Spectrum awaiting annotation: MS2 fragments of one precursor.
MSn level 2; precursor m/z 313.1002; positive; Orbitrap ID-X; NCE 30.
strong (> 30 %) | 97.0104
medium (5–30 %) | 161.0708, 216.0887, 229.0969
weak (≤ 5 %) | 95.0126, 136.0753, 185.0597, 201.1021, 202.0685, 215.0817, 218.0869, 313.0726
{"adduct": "[M+H]+", "formula": "C17H16N2O2S", "smiles": "Cc1cc(NCc2cccs2)ccc1NC(=O)c1ccco1"}
